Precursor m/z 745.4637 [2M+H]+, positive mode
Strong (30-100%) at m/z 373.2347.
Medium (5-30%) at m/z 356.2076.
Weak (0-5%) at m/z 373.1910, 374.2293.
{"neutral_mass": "372.2274", "formula": "C19H28N6O2", "smiles": "C1CC(NCC2CCn3ncc(C(N)=O)c3C2)CCC1c1nc(CC)no1", "instrument": "Bruker timsTOF Pro 2", "collision_energy": "40 eV", "ccs": "276.3"}
